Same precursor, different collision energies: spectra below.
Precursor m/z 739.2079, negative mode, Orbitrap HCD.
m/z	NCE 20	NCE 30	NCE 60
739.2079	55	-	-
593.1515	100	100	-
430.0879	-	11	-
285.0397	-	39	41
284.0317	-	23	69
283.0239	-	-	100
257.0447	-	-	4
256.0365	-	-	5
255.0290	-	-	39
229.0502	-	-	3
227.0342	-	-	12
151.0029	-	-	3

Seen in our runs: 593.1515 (C27H29O15-) tops the low-energy scan, 283.0239 (C15H7O6-) tops the high-energy scan.
Q: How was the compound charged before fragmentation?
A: [M-H]-
Q: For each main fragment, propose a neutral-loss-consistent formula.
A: 593.1515 C27H29O15-; 430.0879 C21H18O10-; 285.0397 C15H9O6-; 284.0317 C15H8O6-; 283.0239 C15H7O6-; 255.0290 C14H7O5-
Q: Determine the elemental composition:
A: C33H40O19
Q: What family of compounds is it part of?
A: Flavonoids
Q: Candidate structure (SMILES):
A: CC1OC(OCC2OC(Oc3c(-c4ccc(O)cc4)oc4cc(OC5OC(C)C(O)C(O)C5O)cc(O)c4c3=O)C(O)C(O)C2O)C(O)C(O)C1O
Q: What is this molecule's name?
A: Robinin
Q: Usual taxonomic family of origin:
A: Fabaceae
